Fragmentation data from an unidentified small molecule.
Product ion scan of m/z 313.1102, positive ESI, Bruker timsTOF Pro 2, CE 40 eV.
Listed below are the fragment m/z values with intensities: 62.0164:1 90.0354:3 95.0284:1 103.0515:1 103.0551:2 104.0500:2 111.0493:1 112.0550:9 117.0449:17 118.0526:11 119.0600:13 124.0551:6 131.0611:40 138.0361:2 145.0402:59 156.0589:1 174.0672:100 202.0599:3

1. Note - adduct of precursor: [M+H]+
2. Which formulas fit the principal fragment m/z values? 202.0599 C10H8N3O2+, 124.0551 C7H7FN+, 119.0600 C7H7N2+, 118.0526 C7H6N2+, 117.0449 C7H5N2+, 112.0550 C6H7FN+
3. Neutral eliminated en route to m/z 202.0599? C6H6FN
4. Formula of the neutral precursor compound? C16H13FN4O2
5. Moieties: amide; benzene ring; pyrazole; aryl fluoride
6. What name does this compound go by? N-(3-fluorophenyl)-2-[(1H-indazol-5-yl)formamido]acetamide
7. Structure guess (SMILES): O=C(CNC(=O)c1ccc2[nH]ncc2c1)Nc1cccc(F)c1
